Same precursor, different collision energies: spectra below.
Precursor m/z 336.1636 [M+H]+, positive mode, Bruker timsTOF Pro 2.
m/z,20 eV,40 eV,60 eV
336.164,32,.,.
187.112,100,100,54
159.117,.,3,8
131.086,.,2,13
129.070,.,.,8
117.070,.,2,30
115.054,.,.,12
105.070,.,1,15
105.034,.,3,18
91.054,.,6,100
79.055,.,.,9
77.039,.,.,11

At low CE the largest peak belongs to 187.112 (C13H15O+); by high CE, 91.054 (C7H7+) is largest.
Question: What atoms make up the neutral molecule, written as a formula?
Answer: C18H25NO3S
Question: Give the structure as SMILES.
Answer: CS(=O)(=O)C1CCN(C(=O)c2ccc(C3CCCCC3)cc2)C1
Question: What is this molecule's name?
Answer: 1-(4-cyclohexylbenzoyl)-3-methanesulfonylpyrrolidine
